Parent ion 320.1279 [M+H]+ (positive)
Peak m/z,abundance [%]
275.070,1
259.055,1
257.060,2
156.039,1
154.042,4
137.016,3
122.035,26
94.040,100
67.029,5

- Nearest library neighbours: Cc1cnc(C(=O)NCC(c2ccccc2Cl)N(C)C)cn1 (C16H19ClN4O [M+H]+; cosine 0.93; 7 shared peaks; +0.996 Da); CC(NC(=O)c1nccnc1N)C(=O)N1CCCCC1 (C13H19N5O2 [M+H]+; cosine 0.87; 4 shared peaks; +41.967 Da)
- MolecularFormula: C15H18ClN5O
- Ion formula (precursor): C15H19ClN5O+
- Which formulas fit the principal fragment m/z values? 154.042 C8H9ClN+; 122.035 C5H4N3O+; 94.040 C4H4N3+
- Which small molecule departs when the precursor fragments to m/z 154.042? C7H10N4O
- 2D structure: CN(C)C(CNC(=O)c1nccnc1N)c1ccccc1Cl
- Which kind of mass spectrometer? Bruker timsTOF Pro 2
- Collision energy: 40 eV
- Collision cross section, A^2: 172.5
